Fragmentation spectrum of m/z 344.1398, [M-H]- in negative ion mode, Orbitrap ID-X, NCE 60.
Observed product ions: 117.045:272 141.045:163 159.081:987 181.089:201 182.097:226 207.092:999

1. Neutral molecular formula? C21H19N3O2
2. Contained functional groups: amide, benzene ring
3. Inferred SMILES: O=C(c1ccc(-c2ccccc2)cc1)N1CC(c2nc(C3CC3)no2)C1
